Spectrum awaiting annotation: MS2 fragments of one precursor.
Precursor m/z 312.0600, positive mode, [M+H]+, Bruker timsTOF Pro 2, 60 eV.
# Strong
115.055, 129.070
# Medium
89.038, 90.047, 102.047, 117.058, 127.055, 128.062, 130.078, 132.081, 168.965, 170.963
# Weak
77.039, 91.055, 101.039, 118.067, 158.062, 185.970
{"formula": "C14H18BrNO2", "smiles": "COCCC(=O)NCC1(c2ccccc2Br)CC1", "name": "N-{[1-(2-bromophenyl)cyclopropyl]methyl}-3-methoxypropanamide"}
